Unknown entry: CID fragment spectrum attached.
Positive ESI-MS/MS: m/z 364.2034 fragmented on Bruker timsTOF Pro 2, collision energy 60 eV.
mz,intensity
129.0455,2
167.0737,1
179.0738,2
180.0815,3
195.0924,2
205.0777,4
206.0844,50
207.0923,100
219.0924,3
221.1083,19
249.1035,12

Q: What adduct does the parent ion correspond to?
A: [M+H]+
Q: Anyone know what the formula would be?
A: C22H25N3O2
Q: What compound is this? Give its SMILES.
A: n1c(CCC(=O)N(C)CC2(CO)CC2)n(-c2ccccc2)c2ccccc12
